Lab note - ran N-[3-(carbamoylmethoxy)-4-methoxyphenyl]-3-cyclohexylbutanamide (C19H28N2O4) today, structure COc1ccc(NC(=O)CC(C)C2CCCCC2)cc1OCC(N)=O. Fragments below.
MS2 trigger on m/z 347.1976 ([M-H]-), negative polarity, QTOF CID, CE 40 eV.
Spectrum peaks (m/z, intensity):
LARGE: 274.145 | MEDIUM: 122.025 149.012 274.167 | SMALL: 149.035 207.040 246.149 290.176
CCS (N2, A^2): 192.5
